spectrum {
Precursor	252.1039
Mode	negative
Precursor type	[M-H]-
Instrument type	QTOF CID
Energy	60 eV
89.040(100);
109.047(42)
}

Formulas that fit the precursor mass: C13H16FNO3 (-1.0 ppm), C8H17ClFN5O (+2.4 ppm), C16H15NO2 (+3.5 ppm), C11H15F4NO (+8.7 ppm), C13H19NO2S (-9.8 ppm); 16 CHNOPSFCl formulas within 10 ppm. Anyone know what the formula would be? C13H16FNO3. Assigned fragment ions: 109.047 C7H6F-; 89.040 C7H5-. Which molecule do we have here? 3-[N-ethyl-1-(5-fluoro-2-methylphenyl)formamido]propanoic acid. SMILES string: CCN(CCC(=O)O)C(=O)c1cc(F)ccc1C.
